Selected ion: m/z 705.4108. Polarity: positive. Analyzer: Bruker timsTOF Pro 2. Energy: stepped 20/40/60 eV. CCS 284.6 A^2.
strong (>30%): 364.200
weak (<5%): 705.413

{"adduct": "[2M+Na]+", "neutral_mass": "341.2103", "formula": "C20H27N3O2", "rdbe": "9"}
